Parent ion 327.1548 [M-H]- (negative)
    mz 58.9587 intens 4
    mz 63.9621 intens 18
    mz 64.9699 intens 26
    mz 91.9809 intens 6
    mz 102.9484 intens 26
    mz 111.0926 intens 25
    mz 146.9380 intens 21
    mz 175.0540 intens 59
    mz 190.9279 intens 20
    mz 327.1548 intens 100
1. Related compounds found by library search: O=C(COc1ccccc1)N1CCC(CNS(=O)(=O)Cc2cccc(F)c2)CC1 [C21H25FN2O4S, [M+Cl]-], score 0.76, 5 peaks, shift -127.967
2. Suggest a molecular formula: C16H25FN2O2S
3. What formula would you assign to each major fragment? 175.0540 C6H11N2O2S-, 111.0926 C6H11N2-, 64.9699 HO2S-
4. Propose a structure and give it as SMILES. CC(C)N1CCC(CNS(=O)(=O)Cc2ccc(F)cc2)CC1
5. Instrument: Orbitrap ID-X
6. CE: merged NCE 20/45/60
